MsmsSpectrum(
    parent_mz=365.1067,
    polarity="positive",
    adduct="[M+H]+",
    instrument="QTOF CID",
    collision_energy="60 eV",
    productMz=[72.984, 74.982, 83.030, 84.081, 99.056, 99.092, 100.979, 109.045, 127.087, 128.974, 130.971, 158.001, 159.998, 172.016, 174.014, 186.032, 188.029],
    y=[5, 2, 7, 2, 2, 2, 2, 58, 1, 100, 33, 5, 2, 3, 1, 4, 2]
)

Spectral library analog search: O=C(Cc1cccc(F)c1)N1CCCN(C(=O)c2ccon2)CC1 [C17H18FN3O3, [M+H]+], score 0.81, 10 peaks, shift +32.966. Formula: C18H18ClFN2O3. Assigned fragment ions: 158.001 C6H5ClNO2+, 128.974 C5H2ClO2+, 109.045 C7H6F+, 72.984 C3H2Cl+. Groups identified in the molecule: amide; benzene ring; furan; aryl fluoride; aryl chloride. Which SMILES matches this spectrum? c1ccc(CC(=O)N2CCCN(C(=O)c3ccc(Cl)o3)CC2)cc1F.
